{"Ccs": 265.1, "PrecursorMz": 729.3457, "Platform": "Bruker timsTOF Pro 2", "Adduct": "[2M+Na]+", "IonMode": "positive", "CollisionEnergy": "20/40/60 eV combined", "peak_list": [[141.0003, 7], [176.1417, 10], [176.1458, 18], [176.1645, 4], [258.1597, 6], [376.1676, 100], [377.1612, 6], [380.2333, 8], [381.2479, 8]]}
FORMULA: C17H27N3O3S
NAME: 3-cyclohexyl-N-[1-(1,1-dioxo-1lambda6-thiolan-3-yl)-3-methyl-1H-pyrazol-5-yl]propanamide
SMILES: Cc1cc(NC(=O)CCC2CCCCC2)n(C2CCS(=O)(=O)C2)n1
